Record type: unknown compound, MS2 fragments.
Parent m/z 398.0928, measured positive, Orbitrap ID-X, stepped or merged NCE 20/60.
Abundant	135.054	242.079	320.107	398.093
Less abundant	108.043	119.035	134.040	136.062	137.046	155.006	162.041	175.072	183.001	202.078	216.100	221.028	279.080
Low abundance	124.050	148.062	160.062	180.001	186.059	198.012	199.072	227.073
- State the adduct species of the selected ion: [M+H]+
- What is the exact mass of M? 397.0854
- For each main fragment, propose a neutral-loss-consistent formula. 320.107 C16H11FN7+; 242.079 C10H8N7O+; 221.028 C11H7ClFN2+; 216.100 C9H10N7+; 202.078 C11H9FN3+; 183.001 C9H5ClFO+; 134.040 C8H5FN+; 119.035 C5H3N4+
- Which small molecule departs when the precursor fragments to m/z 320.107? C2H3ClO
- Which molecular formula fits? C18H13ClFN7O
- Which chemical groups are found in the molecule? lactam; benzene ring; imidazole; pyrazole; pyrimidine; aryl fluoride; aryl chloride
- Structure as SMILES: N1C(=O)CC(c2ccc(F)cc2Cl)c2c(C)nn(-c3ncnc4nc[nH]c34)c21
- Chemical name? TM-N1324
